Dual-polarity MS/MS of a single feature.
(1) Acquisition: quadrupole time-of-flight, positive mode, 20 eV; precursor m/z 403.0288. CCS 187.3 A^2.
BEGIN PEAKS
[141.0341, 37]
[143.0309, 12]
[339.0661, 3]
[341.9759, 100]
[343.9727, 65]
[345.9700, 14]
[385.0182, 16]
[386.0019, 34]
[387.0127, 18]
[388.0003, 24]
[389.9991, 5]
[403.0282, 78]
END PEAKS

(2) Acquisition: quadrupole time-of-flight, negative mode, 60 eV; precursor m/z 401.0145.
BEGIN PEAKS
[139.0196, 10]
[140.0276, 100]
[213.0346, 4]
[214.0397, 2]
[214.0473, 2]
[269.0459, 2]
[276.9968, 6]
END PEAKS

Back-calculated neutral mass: 402.0215 from 403.0288 as [M+H]+, 402.0218 from 401.0145 as [M-H]-.
Question: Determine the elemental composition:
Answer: C16H16Cl2N2O4S
Question: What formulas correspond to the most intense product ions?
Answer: from the [M-H]- precursor, 140.0276 C7H7ClN-
Question: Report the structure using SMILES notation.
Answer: O=C(NCCO)c1ccc(Cl)c(S(=O)(=O)Nc2ccc(C)c(Cl)c2)c1
